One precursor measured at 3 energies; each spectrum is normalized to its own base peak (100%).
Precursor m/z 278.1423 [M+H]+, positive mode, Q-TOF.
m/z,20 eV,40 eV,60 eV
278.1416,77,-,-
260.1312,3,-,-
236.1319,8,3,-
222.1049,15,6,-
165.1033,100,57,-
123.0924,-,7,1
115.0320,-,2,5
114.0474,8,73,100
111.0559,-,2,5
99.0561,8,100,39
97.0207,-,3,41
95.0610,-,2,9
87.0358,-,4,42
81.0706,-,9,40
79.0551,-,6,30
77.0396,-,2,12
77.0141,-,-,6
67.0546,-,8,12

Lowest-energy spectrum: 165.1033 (C9H13N2O+) on top. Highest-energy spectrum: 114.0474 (C4H5FN3+) on top.
Question: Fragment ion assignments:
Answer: 165.1033 C9H13N2O+; 114.0474 C4H5FN3+; 99.0561 C4H7N2O+; 97.0207 C4H2FN2+; 81.0706 C6H9+; 67.0546 C5H7+
Question: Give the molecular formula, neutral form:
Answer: C13H16FN5O
Question: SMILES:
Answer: Cc1nnc(CC2CCC(Nc3ncc(F)cn3)C2)o1
